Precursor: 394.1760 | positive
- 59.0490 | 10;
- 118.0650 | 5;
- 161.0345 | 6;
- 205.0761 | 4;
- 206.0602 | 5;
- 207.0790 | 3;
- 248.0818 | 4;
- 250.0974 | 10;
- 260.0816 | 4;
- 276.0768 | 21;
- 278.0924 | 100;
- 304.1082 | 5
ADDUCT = [M+H]+
CANDIDATE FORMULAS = C14H24F5N3O4 (+0.1 ppm), C22H23N3O4 (-0.3 ppm), C15H20FN9O3 (+3.6 ppm), C10H26F3N9S2 (-4.4 ppm); 48 CHNOPSFCl formulas within 5 ppm
FORMULA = C22H23N3O4
PRECURSOR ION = C22H24N3O4+
FRAGMENTS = 304.1082 C18H14N3O2+; 278.0924 C16H12N3O2+; 276.0768 C16H10N3O2+; 260.0816 C16H10N3O+; 250.0974 C15H12N3O+; 248.0818 C15H10N3O+; 118.0650 C8H8N+; 59.0490 C3H7O+
CLASS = Organoheterocyclic compounds > Diazanaphthalenes > Benzodiazines
NAME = Erlotinib
SMILES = C#Cc1cccc(Nc2ncnc3cc(OCCOC)c(OCCOC)cc23)c1
INSTRUMENT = Orbitrap ID-X
COLLISION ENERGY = 60% (normalized)
